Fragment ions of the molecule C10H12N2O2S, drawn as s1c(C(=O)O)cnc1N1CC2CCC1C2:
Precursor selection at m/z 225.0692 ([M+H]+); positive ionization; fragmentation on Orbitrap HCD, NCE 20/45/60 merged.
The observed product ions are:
m/z: 53.0384 58.9947 79.0539 81.0696 86.0056 101.0165 113.0165 145.0065 157.0065 225.0692
Abundance: 4.8 2.8 21.3 31.1 3.3 4.4 2.5 17.3 19.5 100.0
ann: [C4H5+] - [C6H7+] [C6H9+] [C3H4NS+] [C3H5N2S+] [C4H5N2S+] [C4H5N2O2S+] [C5H5N2O2S+] [C10H13N2O2S+]
